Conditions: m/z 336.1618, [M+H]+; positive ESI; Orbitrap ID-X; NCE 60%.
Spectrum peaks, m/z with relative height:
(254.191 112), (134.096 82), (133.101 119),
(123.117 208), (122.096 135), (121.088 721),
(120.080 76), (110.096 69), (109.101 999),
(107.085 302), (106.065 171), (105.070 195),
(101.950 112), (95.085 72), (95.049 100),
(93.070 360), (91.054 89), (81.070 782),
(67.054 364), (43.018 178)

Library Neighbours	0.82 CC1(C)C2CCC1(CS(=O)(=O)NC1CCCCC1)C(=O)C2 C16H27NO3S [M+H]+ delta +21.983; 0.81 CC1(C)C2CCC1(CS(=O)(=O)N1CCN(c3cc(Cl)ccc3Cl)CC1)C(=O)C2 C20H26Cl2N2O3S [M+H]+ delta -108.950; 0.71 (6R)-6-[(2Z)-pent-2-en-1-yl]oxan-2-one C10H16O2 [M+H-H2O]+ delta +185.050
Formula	C18H25NO3S
Precursor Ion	C18H26NO3S+
Fragments	123.117 C9H15+; 121.088 C8H11N+; 109.101 C8H13+; 107.085 C8H11+; 105.070 C8H9+; 93.070 C7H9+; 81.070 C6H9+; 67.054 C5H7+
Groups	ketone, aniline nitrogen, sulfonamide, benzene ring
Smiles	Cc1ccc(NS(=O)(=O)CC23CCC(CC2=O)C3(C)C)cc1C
